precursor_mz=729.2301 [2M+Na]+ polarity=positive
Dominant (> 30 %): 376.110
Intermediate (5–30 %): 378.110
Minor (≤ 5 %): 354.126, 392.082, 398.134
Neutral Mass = 353.1198
Formula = C19H19N3O2S
Instrument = Bruker timsTOF Pro 2
Collision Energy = 20 eV
Ccs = 266.1
